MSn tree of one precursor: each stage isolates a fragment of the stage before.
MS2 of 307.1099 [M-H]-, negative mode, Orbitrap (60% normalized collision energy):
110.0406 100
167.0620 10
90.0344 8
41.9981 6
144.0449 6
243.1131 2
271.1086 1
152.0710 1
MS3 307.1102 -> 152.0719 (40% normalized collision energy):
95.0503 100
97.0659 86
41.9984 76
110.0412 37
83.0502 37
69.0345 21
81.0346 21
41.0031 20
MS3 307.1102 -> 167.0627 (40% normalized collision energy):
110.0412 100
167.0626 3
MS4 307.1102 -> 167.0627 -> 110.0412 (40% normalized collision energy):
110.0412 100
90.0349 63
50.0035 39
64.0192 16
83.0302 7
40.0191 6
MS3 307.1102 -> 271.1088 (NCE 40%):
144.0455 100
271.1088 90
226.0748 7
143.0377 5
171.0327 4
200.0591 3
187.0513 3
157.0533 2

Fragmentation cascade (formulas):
C15H16FN2O4- -(C7H6FNO2)-> C8H10NO2-
C15H16FN2O4- -(C7H8O3)-> C8H8FN2O- -(C2H3NO)-> C6H5FN-
C15H16FN2O4- -(FHO)-> C15H15N2O3-
{"formula": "C15H17FN2O4", "smiles": "O=C(CN1CCCCCC1=O)Nc1ccc(F)c(C(=O)O)c1"}
